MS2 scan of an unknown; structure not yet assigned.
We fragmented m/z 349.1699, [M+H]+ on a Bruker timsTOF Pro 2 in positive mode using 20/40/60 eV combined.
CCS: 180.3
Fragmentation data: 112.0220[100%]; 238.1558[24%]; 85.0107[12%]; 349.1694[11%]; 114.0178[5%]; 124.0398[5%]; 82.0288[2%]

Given [M+H]+, one obtains M = 349.1699 - 1.0073 = 348.1626 Da.
58 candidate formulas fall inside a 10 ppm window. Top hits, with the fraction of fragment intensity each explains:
C10H24N10S2 -0.2 ppm, 100%
C14H25FN4O3S -1.5 ppm, 100%
C17H24N4O2S +1.8 ppm, 100%
C14H22F2N4O4 +4.9 ppm, 100%
Coverage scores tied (C17H24N4O2S, C10H24N10S2); formula set to C17H24N4O2S (+1.8 ppm, RDBE 8).
Major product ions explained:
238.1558 C12H20N3O2+, loss of C5H5NS
124.0398 C6H6NO2+, loss of C11H19N3S
112.0220 C5H6NS+, loss of C12H19N3O2
Fragment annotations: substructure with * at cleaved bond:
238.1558 *N(C)CC1CCN(C(=O)c2c(C)noc2C)C1
124.0398 *C(=O)c1c(C)noc1C
112.0220 *Cc1scnc1C
Taken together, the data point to Cc1ncsc1CN(C)CC1CCN(C(=O)c2c(C)noc2C)C1 (C17H24N4O2S).
